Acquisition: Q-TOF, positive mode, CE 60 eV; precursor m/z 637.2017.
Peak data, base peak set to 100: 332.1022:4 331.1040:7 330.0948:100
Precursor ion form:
[2M+Na]+
Molecular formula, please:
C15H17NO6
Compute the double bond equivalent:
8
